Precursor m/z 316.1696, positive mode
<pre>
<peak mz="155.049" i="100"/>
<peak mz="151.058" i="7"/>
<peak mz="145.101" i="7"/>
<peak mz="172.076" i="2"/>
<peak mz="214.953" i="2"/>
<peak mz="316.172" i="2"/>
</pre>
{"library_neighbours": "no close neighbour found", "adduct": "[M+H-H2O]+", "formula": "C22H23NO2", "fragments": "155.049 C11H7O+, 145.101 C11H13+", "groups": "amide; alcohol; benzene ring", "smiles": "CC(O)(CCc1ccccc1)CNC(=O)c1cccc2ccccc12", "instrument": "Orbitrap ID-X", "collision_energy": "NCE 30"}
